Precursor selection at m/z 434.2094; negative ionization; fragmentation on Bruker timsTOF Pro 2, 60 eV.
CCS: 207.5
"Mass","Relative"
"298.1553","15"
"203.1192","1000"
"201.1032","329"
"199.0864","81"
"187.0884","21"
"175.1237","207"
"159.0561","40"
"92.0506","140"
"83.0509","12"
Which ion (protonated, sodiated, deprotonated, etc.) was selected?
[M-H]-
Possible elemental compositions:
C18H29N9O2S (+0.4 ppm), C25H29N3O4 (+2.0 ppm), C15H30F5N7S (-8.5 ppm); 118 CHNOPSFCl formulas within 10 ppm
Which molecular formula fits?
C25H29N3O4
What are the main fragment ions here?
203.1192 C12H15N2O-; 201.1032 C12H13N2O-; 199.0864 C12H11N2O-; 175.1237 C11H15N2-; 92.0506 C6H6N-
Any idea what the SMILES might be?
c1c(NC(=O)C2CCCN2Cc2ccccc2)cccc1C(=O)N1CCCCC1C(=O)O
